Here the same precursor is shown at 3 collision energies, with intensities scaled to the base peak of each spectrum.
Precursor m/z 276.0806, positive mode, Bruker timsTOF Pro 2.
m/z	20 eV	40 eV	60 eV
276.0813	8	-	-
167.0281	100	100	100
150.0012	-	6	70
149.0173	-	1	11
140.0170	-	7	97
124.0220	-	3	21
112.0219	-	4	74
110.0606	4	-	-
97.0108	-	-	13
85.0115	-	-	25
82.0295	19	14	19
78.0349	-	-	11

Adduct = [M+H]+
Fragments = 167.0281 C7H7N2OS+, 150.0012 C7H4NOS+, 149.0173 C7H5N2S+, 82.0295 C4H4NO+, 78.0349 C5H4N+
Formula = C13H13N3O2S
Smiles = CCc1nocc1Cn1cnc2c(C)csc2c1=O
